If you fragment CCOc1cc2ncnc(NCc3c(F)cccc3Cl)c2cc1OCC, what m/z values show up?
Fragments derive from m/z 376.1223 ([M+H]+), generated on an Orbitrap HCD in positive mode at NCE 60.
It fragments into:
Large, > 30 % | 143.0065 [C7H5ClF+]
Medium, 5–30 % | 256.0900, 292.0668 [C14H12ClFN3O+], 320.0618 [C15H12ClFN3O2+], 332.0615 [C16H12ClFN3O2+]
Small, ≤ 5 % | 176.0462, 177.0545, 190.0620, 284.0847, 319.0541 [C15H11ClFN3O2+], 348.0930 [C17H16ClFN3O2+]
